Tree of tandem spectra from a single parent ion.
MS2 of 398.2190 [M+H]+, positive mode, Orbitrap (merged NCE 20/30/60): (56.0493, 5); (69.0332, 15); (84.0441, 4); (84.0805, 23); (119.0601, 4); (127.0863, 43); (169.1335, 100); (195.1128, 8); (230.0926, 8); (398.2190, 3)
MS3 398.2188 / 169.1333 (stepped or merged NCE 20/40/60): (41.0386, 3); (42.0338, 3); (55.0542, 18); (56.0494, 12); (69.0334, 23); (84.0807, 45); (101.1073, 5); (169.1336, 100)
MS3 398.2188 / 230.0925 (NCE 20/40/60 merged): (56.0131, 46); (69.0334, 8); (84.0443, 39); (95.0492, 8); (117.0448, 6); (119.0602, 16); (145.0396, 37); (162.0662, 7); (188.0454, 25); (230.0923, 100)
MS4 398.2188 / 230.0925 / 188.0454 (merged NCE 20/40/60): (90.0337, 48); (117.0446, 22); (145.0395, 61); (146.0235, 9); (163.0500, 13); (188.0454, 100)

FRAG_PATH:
C21H28N5O3+, minus C12H11N3O2 gives C9H17N2O+
C21H28N5O3+, minus C9H16N2O gives C12H12N3O2+, minus C3H6 gives C9H6N3O2+
What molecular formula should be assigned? C21H27N5O3. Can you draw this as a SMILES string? CC(CNC(=O)N1CCC(NC(=O)C2CC2)CC1)c1nc(-c2ccccc2)no1.
